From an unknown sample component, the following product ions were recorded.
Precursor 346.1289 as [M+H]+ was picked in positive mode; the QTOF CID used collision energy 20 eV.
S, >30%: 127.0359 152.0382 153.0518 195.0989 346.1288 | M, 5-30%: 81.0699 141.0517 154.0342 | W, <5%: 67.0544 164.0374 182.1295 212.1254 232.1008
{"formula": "C16H21F2NO3S", "smiles": "CCS(=O)(=O)CC(=O)NCC1(c2c(F)cccc2F)CCCC1", "name": "N-{[1-(2,6-difluorophenyl)cyclopentyl]methyl}-2-(ethanesulfonyl)acetamide"}
